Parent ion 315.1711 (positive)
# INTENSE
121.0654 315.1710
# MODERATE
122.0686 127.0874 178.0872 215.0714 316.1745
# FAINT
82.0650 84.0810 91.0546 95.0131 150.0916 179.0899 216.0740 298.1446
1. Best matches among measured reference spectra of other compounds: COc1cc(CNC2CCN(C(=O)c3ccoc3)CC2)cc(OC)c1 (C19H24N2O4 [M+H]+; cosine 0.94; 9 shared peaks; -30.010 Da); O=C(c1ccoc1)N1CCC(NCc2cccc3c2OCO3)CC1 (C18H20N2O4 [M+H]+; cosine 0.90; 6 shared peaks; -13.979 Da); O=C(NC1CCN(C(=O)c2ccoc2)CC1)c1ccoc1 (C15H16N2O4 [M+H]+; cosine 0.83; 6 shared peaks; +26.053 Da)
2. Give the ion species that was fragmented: [M+H]+
3. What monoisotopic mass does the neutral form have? 314.1630
4. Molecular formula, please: C18H22N2O3
5. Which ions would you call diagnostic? 91.0546 = benzyl/tropylium; 84.0810 = tetrahydropyridinium (piperidine type)
6. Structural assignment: COc1cccc(CNC2CCN(C(=O)c3ccoc3)CC2)c1
7. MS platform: Bruker timsTOF Pro 2
8. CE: 20 eV
9. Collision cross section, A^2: 175.4
